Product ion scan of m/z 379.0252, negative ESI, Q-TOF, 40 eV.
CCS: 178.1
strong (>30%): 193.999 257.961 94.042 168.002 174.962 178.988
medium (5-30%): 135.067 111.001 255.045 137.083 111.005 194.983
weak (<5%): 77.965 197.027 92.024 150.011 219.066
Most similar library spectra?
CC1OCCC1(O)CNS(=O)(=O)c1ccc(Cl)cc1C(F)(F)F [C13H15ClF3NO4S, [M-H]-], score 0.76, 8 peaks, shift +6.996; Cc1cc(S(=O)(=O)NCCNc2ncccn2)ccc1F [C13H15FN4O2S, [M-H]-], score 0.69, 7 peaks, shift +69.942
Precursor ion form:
[M-H]-
Formulas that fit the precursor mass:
C13H12ClF3N4O2S (+0.8 ppm), C16H14ClN2O5P (-1.1 ppm), C12HF5N10 (+5.0 ppm), C18H10Cl2N6 (-5.1 ppm); 198 CHNOPSFCl formulas within 10 ppm
Neutral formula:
C13H12ClF3N4O2S
Which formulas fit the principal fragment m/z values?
257.961 C7H4ClF3NO2S-; 178.988 C7H3ClF3-; 174.962 C6H4ClO2S-; 137.083 C6H9N4-; 135.067 C6H7N4-; 77.965 NO2S-
Loss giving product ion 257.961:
C6H7N3
Structure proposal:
O=S(=O)(NCCNc1ncccn1)c1ccc(Cl)cc1C(F)(F)F
